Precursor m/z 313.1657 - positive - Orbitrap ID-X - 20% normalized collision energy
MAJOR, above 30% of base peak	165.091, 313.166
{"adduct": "[M+H]+", "candidate_formulas": "C17H20N4O2 (-0.6 ppm), C12H21ClN8 (+2.1 ppm), C10H20N10S (-2.8 ppm), C14H26F2O3S (+4.3 ppm); 17 CHNOPSFCl formulas within 5 ppm", "formula": "C17H20N4O2", "precursor_ion": "C17H21N4O2+", "fragments": "165.091 C10H13O2+", "smiles": "COc1ccc(CCNc2nccn3nc(C)cc23)cc1OC"}
